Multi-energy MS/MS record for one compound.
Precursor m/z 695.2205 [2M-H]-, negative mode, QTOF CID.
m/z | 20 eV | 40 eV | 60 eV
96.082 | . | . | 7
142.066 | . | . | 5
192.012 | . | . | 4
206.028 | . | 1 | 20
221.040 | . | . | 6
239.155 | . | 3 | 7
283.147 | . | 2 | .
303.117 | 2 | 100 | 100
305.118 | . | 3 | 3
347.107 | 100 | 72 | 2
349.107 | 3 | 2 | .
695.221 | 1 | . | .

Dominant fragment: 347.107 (C17H19N2O4S-) at low energy, 303.117 (C16H19N2O2S-) at high energy.
fragments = 347.107 C17H19N2O4S-, 303.117 C16H19N2O2S-, 206.028 C10H8NO2S-
formula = C17H20N2O4S
smiles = c1(S(=O)(=O)N2CCC(C(=O)O)C2CC)c(C)ccc2cccnc12
